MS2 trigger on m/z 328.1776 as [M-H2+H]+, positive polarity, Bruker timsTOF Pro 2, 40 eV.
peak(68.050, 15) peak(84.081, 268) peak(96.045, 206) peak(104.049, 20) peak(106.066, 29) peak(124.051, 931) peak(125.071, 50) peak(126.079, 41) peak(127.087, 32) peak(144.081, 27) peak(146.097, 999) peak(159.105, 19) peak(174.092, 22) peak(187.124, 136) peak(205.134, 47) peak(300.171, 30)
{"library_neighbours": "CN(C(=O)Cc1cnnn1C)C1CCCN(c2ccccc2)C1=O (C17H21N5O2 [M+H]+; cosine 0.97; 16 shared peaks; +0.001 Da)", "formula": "C17H23N5O2", "fragments": "205.134 C12H17N2O+, 187.124 C12H15N2+, 146.097 C10H12N+, 127.087 C6H11N2O+, 125.071 C6H9N2O+, 124.051 C5H6N3O+, 96.045 C5H6NO+, 84.081 C5H10N+", "smiles": "Cc1ccccc1CNC(=O)CN1CCC(O)(Cn2ccnn2)C1", "name": "2-{3-hydroxy-3-[(1H-1,2,3-triazol-1-yl)methyl]pyrrolidin-1-yl}-N-[(2-methylphenyl)methyl]acetamide"}
